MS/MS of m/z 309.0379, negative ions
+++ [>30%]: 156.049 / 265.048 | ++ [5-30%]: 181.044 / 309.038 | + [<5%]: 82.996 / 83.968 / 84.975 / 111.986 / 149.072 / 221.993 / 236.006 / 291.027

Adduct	[M-H]-
Candidate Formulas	C13H14N2O3S2 (+1.9 ppm), C8H15ClN6OS2 (+4.7 ppm), C12H9F2N4O2P (+6.6 ppm), C8H12FN4O6P (-8.6 ppm); 83 CHNOPSFCl formulas within 10 ppm
Formula	C13H14N2O3S2
Groups	carboxylic acid; amide; thiophene; thiazole
Smiles	C(C)CN(CC(=O)O)C(=O)c1csc(-c2cccs2)n1
Instrument	Bruker timsTOF Pro 2
Collision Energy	20/40/60 eV combined
Ccs	177.2
